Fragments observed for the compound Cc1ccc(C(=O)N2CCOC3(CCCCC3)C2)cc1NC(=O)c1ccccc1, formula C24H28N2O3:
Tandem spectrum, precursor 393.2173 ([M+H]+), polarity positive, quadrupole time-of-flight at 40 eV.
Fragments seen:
0-5%: [95.0861]
5-30%: [210.0922	105.0342]
30-100%: [238.0870]
CCS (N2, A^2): 202.1
